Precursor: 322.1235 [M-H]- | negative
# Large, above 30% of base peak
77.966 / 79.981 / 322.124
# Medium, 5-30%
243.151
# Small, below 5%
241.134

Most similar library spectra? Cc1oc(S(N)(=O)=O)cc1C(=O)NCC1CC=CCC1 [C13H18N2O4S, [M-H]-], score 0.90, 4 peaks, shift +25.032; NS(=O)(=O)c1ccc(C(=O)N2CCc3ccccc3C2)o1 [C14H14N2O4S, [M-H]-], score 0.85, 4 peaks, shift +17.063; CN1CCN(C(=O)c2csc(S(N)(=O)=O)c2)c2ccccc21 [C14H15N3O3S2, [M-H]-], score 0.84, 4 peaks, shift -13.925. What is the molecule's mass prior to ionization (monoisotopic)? 323.1304. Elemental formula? C15H21N3O3S. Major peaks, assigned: 243.151 C15H19N2O-; 79.981 H2NO2S-; 77.966 NO2S-. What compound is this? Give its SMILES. NS(=O)(=O)N1CCCC1C(=O)NCC1(c2ccccc2)CC1. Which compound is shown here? N-[(1-phenylcyclopropyl)methyl]-1-sulfamoylpyrrolidine-2-carboxamide. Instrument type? Bruker timsTOF Pro 2. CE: 20 eV. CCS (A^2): 174.2.
